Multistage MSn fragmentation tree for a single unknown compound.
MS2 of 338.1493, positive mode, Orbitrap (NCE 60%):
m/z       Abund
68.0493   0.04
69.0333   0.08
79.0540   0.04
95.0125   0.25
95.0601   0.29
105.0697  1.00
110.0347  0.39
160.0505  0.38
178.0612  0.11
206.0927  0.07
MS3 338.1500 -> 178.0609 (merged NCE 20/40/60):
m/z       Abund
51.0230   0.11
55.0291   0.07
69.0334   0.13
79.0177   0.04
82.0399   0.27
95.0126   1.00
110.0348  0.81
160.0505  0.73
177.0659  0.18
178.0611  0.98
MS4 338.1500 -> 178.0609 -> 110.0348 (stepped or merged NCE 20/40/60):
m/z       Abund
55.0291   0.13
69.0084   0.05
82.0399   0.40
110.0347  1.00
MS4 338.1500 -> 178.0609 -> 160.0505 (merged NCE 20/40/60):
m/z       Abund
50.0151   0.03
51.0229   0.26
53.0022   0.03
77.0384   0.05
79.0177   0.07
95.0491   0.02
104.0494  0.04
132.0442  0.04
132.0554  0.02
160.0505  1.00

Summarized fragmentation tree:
C19H20N3O3+ -(C11H12O)-> C8H8N3O2+ -(H2O)-> C8H6N3O+
adduct	[M+H]+
formula	C19H19N3O3
smiles	C1C(c2noc(-c3ccco3)n2)CCN1C(=O)Cc1ccccc1C
